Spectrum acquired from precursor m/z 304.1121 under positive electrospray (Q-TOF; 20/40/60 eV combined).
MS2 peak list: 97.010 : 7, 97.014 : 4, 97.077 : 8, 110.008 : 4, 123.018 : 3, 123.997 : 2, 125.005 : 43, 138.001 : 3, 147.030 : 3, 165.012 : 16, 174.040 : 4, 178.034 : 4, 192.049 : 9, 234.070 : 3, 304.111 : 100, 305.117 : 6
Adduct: [M+H-CH3OH]+
Neutral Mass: 335.1304
Precursor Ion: C15H18N3O2S+
Fragments: 192.049 C10H10NOS+, 125.005 C6H5OS+, 97.077 C5H9N2+
Formula: C16H21N3O3S
Rdbe: 8
Groups: amide; methoxy; pyrrolidine; thiophene
Smiles: COCc1ccsc1C(=O)N1CCCC1c1noc(C(C)C)n1
